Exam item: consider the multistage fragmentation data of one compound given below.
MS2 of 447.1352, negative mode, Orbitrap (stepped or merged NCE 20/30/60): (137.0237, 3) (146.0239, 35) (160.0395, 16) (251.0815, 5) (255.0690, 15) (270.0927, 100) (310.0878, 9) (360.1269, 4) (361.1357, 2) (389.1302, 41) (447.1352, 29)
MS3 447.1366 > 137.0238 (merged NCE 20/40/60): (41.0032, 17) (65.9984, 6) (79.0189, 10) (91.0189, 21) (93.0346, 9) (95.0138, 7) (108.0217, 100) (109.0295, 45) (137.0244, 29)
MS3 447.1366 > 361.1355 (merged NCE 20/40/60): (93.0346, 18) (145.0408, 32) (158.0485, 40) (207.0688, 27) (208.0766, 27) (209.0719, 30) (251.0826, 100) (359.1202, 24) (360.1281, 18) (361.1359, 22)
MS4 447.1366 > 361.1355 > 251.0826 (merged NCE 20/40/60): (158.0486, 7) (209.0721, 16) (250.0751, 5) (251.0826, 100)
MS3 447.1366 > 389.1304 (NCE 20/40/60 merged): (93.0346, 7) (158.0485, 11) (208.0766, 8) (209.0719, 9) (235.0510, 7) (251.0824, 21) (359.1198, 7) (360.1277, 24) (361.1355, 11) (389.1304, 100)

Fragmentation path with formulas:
C25H20FN2O5- -(C3H2O3)-> C22H18FN2O2-
C25H20FN2O5- -(C2H2O2)-> C23H18FN2O3-
Adduct	[M-H]-
Formula	C25H21FN2O5
Smiles	C(Oc1cccc2c1CCN(Cc1ccc(F)cc1)C2=O)C(=O)Nc1ccc2c(c1)OCO2
